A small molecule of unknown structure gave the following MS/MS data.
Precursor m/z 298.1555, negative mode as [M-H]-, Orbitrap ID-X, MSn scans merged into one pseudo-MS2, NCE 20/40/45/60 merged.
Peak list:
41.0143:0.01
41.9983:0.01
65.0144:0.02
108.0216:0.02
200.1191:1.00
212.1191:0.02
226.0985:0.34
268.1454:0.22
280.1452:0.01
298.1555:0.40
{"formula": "C17H21N3O2", "smiles": "Cc1cc(C)c(-c2cc(NC(=O)C3CCOC3)n[nH]2)cc1C", "name": "N-[3-(2,4,5-trimethylphenyl)-1H-pyrazol-5-yl]oxolane-3-carboxamide"}
